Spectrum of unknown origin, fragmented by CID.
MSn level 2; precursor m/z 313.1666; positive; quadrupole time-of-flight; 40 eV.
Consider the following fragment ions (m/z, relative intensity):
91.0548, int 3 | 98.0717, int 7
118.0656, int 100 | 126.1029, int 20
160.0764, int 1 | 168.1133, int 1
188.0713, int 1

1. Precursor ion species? [M+H]+
2. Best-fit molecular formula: C17H20N4O2
3. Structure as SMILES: CCn1ncc(C)c1NC(=O)C1Cc2ccccc2N1C(C)=O
